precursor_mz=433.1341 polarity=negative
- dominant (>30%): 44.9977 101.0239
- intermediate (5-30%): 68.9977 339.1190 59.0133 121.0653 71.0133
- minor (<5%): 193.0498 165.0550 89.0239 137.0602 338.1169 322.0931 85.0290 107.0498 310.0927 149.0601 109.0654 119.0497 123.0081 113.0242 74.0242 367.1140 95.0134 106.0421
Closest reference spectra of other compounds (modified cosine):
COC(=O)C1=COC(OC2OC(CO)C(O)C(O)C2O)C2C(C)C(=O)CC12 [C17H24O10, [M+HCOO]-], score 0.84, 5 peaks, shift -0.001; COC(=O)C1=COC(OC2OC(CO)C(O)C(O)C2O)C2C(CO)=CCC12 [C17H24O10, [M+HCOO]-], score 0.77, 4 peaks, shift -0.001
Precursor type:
[M+HCOO]-
Formula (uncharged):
C17H24O10
Major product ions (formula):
193.0498 C10H9O4-, 165.0550 C9H9O3-, 121.0653 C8H9O-, 101.0239 C4H5O3-, 71.0133 C3H3O2-, 68.9977 C3HO2-, 59.0133 C2H3O2-, 44.9977 CHO2-
Motif-indicating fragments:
59.0133 = acetate or sugar cross-ring ion
Compound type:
Prenol lipids / Terpene glycosides
Connectivity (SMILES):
COC(=O)C1=COC(OC2OC(CO)C(O)C(O)C2O)C2C(C)CC(=O)C12
Proposed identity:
Verbenalin
Known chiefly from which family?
Verbenaceae
MS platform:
Orbitrap ID-X
Energy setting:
60% (normalized)
